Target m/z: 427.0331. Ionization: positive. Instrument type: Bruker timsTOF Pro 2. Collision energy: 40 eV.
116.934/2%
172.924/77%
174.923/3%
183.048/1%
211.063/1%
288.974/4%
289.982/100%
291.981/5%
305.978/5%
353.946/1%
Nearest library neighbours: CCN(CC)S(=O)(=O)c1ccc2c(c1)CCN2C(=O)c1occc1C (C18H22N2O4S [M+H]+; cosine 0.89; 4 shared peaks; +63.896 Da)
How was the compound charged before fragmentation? [M+H]+
Assigned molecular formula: C17H19BrN2O4S
Can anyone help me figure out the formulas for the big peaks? 289.982 C13H9BrNO2+; 288.974 C13H8BrNO2+; 172.924 C5H2BrO2+
Annotated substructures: amide; sulfonamide; benzene ring; furan; aryl bromide
Can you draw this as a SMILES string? CCN(CC)S(=O)(=O)c1ccc2c(c1)CCN2C(=O)c1ccc(Br)o1
